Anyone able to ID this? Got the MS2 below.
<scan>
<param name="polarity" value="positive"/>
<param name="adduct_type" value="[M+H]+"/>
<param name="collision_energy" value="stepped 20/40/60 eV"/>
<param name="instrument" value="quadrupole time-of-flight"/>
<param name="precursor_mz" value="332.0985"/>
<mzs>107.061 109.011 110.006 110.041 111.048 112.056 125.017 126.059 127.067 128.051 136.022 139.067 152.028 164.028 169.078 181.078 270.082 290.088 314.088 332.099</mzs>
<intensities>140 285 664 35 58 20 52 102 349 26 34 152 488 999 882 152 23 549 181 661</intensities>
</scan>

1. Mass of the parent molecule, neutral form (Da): 331.0903
2. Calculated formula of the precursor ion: C15H15FN5OS+
3. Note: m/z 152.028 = C6H6N3S+
4. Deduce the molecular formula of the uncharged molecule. C15H14FN5OS
5. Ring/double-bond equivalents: 11
6. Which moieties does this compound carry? amide, aniline nitrogen, benzene ring, thiophene, aryl fluoride
7. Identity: N-[4-fluoro-3-({[3-(thiophen-2-yl)-1H-1,2,4-triazol-5-yl]methyl}amino)phenyl]acetamide
8. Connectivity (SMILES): CC(=O)Nc1ccc(F)c(NCc2nc(-c3cccs3)n[nH]2)c1
